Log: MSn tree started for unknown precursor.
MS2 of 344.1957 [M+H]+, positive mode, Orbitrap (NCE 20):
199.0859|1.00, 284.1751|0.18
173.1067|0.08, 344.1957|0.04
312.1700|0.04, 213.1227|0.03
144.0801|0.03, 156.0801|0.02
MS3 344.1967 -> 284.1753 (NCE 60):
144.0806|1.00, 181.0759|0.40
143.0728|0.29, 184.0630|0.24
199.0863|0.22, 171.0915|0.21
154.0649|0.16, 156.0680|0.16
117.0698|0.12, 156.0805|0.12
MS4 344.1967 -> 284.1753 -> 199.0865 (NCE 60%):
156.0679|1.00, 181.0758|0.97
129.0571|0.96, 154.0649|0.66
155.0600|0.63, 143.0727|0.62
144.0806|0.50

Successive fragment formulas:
C19H26N3O3+ -(C2H4O2)-> C17H22N3O+ -(C5H11N)-> C12H11N2O+
Neutral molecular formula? C19H25N3O3. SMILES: COC(=O)C(CC(C)C)NC(=O)N1CCc2c([nH]c3ccccc23)C1.
